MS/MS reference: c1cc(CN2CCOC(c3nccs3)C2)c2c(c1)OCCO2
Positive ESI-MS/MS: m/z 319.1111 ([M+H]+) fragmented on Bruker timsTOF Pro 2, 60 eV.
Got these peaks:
# above 30% of base peak
77.039; 91.055; 105.034; 149.060
# 5-30%
65.039; 93.070; 103.054; 107.049; 121.065; 123.044; 131.050
# below 5%
93.034; 95.050; 134.036
Collision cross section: 166.2
